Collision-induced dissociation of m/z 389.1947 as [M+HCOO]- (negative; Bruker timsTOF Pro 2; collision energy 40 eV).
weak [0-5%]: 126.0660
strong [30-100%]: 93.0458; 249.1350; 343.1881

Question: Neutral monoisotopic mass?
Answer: 344.1961
Question: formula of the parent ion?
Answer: C18H25N6O4-
Question: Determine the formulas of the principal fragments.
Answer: 343.1881 C17H23N6O2-; 249.1350 C12H17N4O2-; 93.0458 C5H5N2-
Question: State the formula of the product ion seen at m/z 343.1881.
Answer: C17H23N6O2-
Question: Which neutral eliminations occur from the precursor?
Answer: CH2O2 (formic acid from the adduct) to 343.1881
Question: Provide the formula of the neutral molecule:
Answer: C17H24N6O2
Question: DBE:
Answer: 9
Question: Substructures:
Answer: amide; pyrimidine
Question: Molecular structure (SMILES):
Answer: Cc1ncncc1C(=O)NC1CCCCC1Cc1nn(C)c(=O)n1C
